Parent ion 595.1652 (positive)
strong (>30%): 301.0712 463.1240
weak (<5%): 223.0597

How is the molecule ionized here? [M+H]+. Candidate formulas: C24H33ClF6N2O2S2 (+0.5 ppm), C27H30O15 (-0.9 ppm), C15H29F6N8O6PS (+1.1 ppm), C30H24Cl2N10 (+2.8 ppm); 453 CHNOPSFCl formulas within 5 ppm. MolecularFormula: C27H30O15. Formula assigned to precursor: C27H31O15+. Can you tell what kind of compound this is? Coumarin glycosides. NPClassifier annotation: Shikimates and Phenylpropanoids / Coumarins. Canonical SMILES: COc1cc(OC2OC(COC3OCC(O)(CO)C3O)C(O)C(O)C2O)c2c(-c3ccc(O)c(O)c3)cc(=O)oc2c1. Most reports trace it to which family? Rubiaceae. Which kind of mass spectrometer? Orbitrap ID-X. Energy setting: NCE 15%.
